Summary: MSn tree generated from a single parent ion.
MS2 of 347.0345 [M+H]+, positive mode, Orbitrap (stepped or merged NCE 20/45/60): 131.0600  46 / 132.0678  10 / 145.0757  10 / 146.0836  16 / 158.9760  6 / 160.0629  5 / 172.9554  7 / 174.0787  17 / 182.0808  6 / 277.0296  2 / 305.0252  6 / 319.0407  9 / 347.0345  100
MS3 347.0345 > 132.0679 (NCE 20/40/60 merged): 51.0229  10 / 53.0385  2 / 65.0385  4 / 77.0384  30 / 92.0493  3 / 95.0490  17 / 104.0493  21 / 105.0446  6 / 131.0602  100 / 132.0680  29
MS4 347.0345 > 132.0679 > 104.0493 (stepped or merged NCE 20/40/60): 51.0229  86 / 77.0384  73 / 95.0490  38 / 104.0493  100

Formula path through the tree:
C17H13Cl2N2O2+ -(C9H5Cl2O2)-> C8H8N2+ -(CH2N)-> C7H6N+
Formula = C17H12Cl2N2O2
Smiles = Cc1nc2ccccc2nc1OCC(=O)c1ccc(Cl)c(Cl)c1
Name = 1-(3,4-dichlorophenyl)-2-[(3-methyl-2-quinoxalinyl)oxy]ethanone
